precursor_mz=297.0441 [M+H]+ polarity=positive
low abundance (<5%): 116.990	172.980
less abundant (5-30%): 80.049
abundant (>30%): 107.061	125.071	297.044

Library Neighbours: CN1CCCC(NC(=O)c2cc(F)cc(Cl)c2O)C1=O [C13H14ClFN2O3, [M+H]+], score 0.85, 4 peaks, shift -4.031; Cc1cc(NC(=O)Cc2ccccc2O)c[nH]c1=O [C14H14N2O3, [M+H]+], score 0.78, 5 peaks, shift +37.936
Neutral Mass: 296.0364
Candidate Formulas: C13H10ClFN2O3 (+1.4 ppm), C14H5F5N2 (-1.6 ppm), C15H9N2O3P (+5.9 ppm), C16H6F2N2O2 (-9.8 ppm); 72 CHNOPSFCl formulas within 10 ppm
Formula: C13H10ClFN2O3
Fragments: 125.071 C6H9N2O+; 107.061 C6H7N2+; 80.049 C5H6N+
Smiles: Cc1cc(NC(=O)c2cc(F)cc(Cl)c2O)c[nH]c1=O
Instrument: Bruker timsTOF Pro 2
Collision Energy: 20/40/60 eV combined
Ccs: 165.5
